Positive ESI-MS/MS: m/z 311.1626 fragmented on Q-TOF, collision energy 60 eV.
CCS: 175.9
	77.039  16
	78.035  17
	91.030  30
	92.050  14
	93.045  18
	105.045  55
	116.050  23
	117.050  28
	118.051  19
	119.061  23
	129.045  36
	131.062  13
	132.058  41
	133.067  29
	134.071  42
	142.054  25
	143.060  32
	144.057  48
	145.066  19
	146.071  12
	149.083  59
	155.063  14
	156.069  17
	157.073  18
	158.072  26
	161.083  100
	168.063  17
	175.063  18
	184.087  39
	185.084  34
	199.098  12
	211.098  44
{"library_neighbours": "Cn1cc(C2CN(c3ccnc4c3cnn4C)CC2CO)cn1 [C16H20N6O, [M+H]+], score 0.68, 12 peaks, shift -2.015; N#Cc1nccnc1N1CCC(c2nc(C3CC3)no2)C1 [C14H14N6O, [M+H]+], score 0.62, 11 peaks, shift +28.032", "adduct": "[M+H]+", "neutral_mass": "310.1542", "formula": "C16H18N6O", "smiles": "Cc1nnc(N2CCC(c3nc(C4CC4)no3)C2)c(C#N)c1C"}
